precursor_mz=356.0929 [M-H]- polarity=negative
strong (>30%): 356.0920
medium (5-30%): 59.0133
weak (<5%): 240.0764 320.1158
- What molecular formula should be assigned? C16H21Cl2N3O2
- Neutral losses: ClH (hydrogen chloride) to 320.1158
- Which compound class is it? Organoheterocyclic compounds / Benzimidazoles
- Groups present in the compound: carboxylic acid; aniline nitrogen; benzene ring; imidazole
- Proper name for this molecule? Bendamustine
- Structural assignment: Cn1c(CCCC(=O)O)nc2cc(N(CCCl)CCCl)ccc21
- Which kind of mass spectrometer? Orbitrap ID-X
- Which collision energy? merged NCE 20/45/60
